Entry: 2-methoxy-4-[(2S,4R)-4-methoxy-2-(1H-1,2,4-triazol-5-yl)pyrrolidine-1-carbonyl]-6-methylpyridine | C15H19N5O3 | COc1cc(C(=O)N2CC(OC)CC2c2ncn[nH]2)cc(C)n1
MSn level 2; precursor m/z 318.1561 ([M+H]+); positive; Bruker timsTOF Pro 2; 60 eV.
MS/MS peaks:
80.050, Intensität 6 = C5H6N+
81.034, Intensität 11 = C5H5O+
90.034, Intensität 9 = C6H4N+
91.042, Intensität 12 = C6H5N+
92.050, Intensität 12 = C6H6N+
96.056, Intensität 7 = C4H6N3+
108.045, Intensität 12 = C6H6NO+
109.052, Intensität 8 = C4H5N4+
120.056, Intensität 10 = C6H6N3+
122.060, Intensität 21 = C7H8NO+
123.068, Intensität 100 = C5H7N4+
131.062, Intensität 7 = C8H7N2+
135.067, Intensität 14 = C6H7N4+
148.076, Intensität 7
163.088, Intensität 6 = C9H11N2O+
Collision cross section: 174.4
